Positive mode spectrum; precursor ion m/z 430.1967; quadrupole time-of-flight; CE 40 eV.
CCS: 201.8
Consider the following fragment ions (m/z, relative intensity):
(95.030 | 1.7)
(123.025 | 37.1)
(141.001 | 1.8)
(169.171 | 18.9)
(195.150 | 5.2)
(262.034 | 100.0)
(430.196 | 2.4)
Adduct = [M+H]+
Formula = C23H28FN3O2S
Name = 3-fluoro-N-{4-methyl-5-[3-(1-methylpiperidin-4-yl)pyrrolidine-1-carbonyl]thiophen-2-yl}benzamide
Smiles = c1ccc(C(=O)Nc2cc(C)c(C(=O)N3CCC(C4CCN(C)CC4)C3)s2)cc1F
